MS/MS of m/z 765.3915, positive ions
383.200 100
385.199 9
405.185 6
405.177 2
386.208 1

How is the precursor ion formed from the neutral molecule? [2M+H]+
Exact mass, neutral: 382.1926
Suggest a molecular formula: C19H30N2O4S
Composition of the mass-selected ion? C38H61N4O8S2+
MS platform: Bruker timsTOF Pro 2
CE: 20 eV
Collision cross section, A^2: 274.6
